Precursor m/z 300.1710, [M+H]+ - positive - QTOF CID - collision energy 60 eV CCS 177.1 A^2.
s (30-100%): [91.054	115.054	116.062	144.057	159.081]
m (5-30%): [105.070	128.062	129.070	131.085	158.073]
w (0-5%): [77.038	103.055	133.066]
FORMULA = C17H21N3O2
SMILES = c1c(C)c(C)cc2cc(CN3CC(N4CCNC4=O)C3)oc12
